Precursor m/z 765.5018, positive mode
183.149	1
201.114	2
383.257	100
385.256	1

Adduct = [2M+H]+
Formula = C21H30N6O
Smiles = CN(C)CC1(CNC(=O)N2CCn3c(nnc3-c3ccccc3)C2)CCCC1
Instrument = Bruker timsTOF Pro 2
Collision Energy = 40 eV
Ccs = 275.2
